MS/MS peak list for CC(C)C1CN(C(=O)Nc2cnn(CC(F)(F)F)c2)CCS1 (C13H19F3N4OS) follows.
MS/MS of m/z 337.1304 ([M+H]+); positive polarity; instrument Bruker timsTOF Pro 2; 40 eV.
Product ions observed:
Large (30-100%): m/z 90.0379 [C3H8NS+]	101.0426 [C5H9S+]	146.1007 [C7H16NS+]
Medium (5-30%): m/z 69.0702 [C5H9+]	86.0967 [C5H12N+]	110.0218	129.0742 [C7H13S+]	164.0434 [C5H5F3N3+]
CCS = 177.8
